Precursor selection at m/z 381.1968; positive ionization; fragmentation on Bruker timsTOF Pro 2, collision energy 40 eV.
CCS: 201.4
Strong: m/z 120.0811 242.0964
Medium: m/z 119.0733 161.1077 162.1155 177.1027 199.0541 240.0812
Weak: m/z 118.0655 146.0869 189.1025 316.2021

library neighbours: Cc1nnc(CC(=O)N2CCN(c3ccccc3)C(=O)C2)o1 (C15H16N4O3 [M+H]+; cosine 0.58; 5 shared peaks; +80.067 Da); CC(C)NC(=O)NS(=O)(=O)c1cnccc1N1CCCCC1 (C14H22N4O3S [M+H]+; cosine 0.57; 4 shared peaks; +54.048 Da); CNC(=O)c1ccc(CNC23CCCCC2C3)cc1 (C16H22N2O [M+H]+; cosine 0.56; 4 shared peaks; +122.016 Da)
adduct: [M+H]+
formula: C18H28N4O3S
smiles: NS(=O)(=O)c1ccc(N2CCN(C(=O)NC3CCCC3(C)C)CC2)cc1
name: N-(2,2-dimethylcyclopentyl)-4-(4-sulfamoylphenyl)piperazine-1-carboxamide
